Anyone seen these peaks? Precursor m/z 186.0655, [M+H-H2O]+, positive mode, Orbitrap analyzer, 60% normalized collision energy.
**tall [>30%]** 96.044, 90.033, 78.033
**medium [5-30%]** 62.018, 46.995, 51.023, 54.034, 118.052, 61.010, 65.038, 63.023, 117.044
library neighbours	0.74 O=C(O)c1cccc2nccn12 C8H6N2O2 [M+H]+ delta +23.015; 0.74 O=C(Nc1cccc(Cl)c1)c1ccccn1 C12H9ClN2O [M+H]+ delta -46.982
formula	C10H9N3O2
fragments	78.033 C5H4N+, 63.023 C5H3+
smiles	O=C(O)c1cc(C)n(-c2ccccn2)n1
